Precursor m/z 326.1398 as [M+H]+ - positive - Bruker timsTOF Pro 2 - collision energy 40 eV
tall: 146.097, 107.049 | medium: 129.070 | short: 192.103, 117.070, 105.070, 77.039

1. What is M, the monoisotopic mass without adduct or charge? 325.1314
2. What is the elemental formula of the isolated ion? C19H20NO4+
3. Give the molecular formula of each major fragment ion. 146.097 C10H12N+; 129.070 C10H9+; 117.070 C9H9+; 107.049 C7H7O+
4. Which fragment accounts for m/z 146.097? C10H12N+
5. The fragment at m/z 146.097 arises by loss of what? C9H8O4
6. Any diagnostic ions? 107.049 = hydroxybenzyl; 77.039 = phenyl
7. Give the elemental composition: C19H19NO4
8. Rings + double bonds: 11
9. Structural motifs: carboxylic acid; amide; phenol; benzene ring; pyrrolidine
10. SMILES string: O=C(Cc1ccc(O)cc1)N1CCC(C(=O)O)(c2ccccc2)C1
